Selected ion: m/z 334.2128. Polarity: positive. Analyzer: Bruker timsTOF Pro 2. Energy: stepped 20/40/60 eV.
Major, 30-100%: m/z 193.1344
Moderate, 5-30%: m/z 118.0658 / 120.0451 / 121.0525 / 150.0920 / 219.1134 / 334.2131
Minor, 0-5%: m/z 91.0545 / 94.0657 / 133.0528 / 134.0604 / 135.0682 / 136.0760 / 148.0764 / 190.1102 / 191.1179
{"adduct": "[M+H]+", "formula": "C18H27N3O3", "smiles": "COc1ccccc1N1CCN(C(=O)NC2CCOC2(C)C)CC1"}
